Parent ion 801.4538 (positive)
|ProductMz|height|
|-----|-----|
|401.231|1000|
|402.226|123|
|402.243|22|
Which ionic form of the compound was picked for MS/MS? [2M+H]+. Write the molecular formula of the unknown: C20H28N6O3. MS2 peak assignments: 401.231 C20H29N6O3+. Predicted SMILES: c1(N2CCN(C(=O)C3CC3)CC2)ccc(NC(=O)N2CC(C)C(C(N)=O)C2)cn1. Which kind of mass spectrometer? Bruker timsTOF Pro 2. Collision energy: 40 eV. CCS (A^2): 285.9.
